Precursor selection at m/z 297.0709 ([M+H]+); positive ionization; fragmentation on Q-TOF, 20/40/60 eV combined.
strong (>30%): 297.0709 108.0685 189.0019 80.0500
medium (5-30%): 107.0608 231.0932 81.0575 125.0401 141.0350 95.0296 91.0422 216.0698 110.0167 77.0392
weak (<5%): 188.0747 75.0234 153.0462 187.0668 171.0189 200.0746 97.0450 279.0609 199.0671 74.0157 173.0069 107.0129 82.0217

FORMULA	C13H13FN2O3S
SMILES	COc1cc(S(=O)(=O)Nc2ncccc2C)ccc1F
NAME	4-fluoro-3-methoxy-N-(3-methylpyridin-2-yl)benzene-1-sulfonamide
